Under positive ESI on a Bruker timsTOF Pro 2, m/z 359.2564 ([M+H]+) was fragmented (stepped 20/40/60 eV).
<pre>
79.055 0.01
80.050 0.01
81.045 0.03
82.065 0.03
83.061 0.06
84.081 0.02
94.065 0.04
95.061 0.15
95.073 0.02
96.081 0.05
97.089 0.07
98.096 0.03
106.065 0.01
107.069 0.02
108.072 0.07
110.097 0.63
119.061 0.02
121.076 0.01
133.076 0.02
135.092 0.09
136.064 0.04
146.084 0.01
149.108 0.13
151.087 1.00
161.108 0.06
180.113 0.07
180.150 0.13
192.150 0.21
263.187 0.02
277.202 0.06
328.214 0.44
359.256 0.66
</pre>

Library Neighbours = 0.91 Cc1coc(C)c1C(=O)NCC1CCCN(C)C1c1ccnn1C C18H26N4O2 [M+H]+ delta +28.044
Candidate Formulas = C19H30N6O (+2.8 ppm), C21H36F2S (-4.1 ppm), C16H34N6OS (-6.6 ppm); 17 CHNOPSFCl formulas within 10 ppm
Formula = C19H30N6O
Rdbe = 8
Smiles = CC(C)c1cc(C(=O)NCC2CCCN(C)C2c2ccnn2C)n(C)n1
